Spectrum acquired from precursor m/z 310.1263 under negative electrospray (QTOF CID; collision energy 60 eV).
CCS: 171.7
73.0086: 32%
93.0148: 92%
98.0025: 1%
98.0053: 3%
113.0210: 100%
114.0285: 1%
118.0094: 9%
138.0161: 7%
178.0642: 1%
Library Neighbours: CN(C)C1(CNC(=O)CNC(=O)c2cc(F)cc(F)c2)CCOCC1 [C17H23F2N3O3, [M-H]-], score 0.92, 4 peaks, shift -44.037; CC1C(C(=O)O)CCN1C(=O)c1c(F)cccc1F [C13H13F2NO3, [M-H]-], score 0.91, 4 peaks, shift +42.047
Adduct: [M-H]-
Neutral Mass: 311.1333
Formula: C16H19F2NO3
Smiles: c1(F)cc(C(=O)NC2(C(=O)OC)CCC(C)CC2)ccc1F
